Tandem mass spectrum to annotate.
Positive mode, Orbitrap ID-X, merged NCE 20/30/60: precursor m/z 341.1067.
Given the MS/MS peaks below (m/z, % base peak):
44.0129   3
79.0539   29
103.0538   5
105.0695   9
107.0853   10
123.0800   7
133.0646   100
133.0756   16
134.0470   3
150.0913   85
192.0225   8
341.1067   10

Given [M+H]+, one obtains M = 341.1067 - 1.0073 = 340.0994 Da.
Mass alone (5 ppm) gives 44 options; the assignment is C17H16N4O2S, error +0.1 ppm, RDBE 12.
Peak-by-peak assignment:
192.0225 C8H6N3OS+, loss of C9H11NO
150.0913 C9H12NO+, loss of C8H5N3OS
133.0646 C9H9O+, loss of C8H8N4OS
107.0853 C8H11+, loss of C9H6N4O2S
105.0695 C8H9+, loss of C9H8N4O2S
103.0538 C8H7+, loss of C9H10N4O2S
79.0539 C6H7+, loss of C11H10N4O2S
44.0129 CH2NO+, loss of C16H15N3OS
Explained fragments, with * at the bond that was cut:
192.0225 *C(=S)Nc1ccc2[nH]c(=O)[nH]c2c1
150.0913 *NC(=O)c1ccc(CC)cc1
133.0646 *C(=O)c1ccc(CC)cc1
107.0853 *c1ccc(CC)cc1
So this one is 4-ethyl-N-[(2-oxo-2,3-dihydro-1H-benzimidazol-5-yl)carbamothioyl]benzamide, C17H16N4O2S, with SMILES CCc1ccc(C(=O)NC(=S)Nc2ccc3[nH]c(=O)[nH]c3c2)cc1.
